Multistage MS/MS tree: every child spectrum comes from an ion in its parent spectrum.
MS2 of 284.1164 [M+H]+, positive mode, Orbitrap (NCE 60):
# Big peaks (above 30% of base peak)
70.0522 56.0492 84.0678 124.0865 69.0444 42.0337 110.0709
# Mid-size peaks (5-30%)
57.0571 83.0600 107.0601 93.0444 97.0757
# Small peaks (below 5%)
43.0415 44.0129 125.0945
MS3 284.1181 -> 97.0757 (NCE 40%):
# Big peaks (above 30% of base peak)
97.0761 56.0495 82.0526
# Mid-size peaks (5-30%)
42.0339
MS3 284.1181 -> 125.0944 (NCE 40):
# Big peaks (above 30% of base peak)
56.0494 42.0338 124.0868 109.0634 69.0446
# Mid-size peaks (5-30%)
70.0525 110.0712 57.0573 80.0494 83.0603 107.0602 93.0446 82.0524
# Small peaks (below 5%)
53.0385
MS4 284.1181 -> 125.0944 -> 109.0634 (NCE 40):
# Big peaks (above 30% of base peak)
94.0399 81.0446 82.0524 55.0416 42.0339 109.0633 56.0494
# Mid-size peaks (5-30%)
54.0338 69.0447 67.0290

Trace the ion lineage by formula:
C11H18N5O2S+ -(C6H9N3O2S)-> C5H9N2+
C11H18N5O2S+ -(C5H7N2O2S)-> C6H11N3+ -(CH4)-> C5H7N3+
Formula: C11H17N5O2S
Smiles: CCc1nn(C)cc1NS(=O)(=O)c1c(C)cnn1C
